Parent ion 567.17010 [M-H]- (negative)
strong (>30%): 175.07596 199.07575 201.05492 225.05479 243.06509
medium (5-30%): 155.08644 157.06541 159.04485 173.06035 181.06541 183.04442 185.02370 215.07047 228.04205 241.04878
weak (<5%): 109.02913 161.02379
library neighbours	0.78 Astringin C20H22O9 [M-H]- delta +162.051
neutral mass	568.1792
formula	C26H32O14
precursor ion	C26H31O14-
fragments	243.06509 C14H11O4-; 225.05479 C14H9O3-; 199.07575 C13H11O2-
np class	Shikimates and Phenylpropanoids / Stilbenoids / Monomeric stilbenes
groups	phenol, alcohol, glycoside, benzene ring
name	Mulberroside A
smiles	OCC1OC(Oc2cc(O)cc(C=Cc3ccc(OC4OC(CO)C(O)C(O)C4O)cc3O)c2)C(O)C(O)C1O
reported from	Morus alba, Morus nigra, Morus lhou
instrument	Orbitrap ID-X
collision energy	60% (normalized)
